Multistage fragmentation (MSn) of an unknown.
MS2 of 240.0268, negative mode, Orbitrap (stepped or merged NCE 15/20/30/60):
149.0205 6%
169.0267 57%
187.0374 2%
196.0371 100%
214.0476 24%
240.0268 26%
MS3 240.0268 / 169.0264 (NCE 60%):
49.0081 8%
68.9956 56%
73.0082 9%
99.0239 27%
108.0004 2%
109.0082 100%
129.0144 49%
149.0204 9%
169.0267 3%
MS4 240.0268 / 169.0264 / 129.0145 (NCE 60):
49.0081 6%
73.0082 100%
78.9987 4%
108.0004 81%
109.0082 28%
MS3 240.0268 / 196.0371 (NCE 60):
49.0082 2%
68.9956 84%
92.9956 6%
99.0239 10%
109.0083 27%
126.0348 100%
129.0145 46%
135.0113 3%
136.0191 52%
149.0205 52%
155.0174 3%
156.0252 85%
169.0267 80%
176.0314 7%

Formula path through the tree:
C11H5F3NO2-, minus CO2 gives C10H5F3N-
adduct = [M-H]-
formula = C11H6F3NO2
smiles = O=C(O)c1cncc2c(C(F)(F)F)cccc12
name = 8-(Trifluoromethyl)isoquinoline-4-carboxylic acid
